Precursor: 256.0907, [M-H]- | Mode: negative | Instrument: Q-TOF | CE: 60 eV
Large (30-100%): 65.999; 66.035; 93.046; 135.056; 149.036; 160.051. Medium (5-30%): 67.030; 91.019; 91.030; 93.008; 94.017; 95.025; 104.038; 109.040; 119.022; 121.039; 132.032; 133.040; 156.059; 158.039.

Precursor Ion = C11H12F2N3O2-
Fragments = 160.051 C8H6N3O-; 149.036 C7H5N2O2-; 135.056 C7H7N2O-; 133.040 C7H5N2O-; 93.046 C5H5N2-
Formula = C11H13F2N3O2
Rdbe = 6
Name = 2-cyclopropyl-N-(1,1-difluoropropan-2-yl)-6-oxo-1,6-dihydropyrimidine-4-carboxamide
Smiles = CC(NC(=O)c1cc(=O)[nH]c(C2CC2)n1)C(F)F
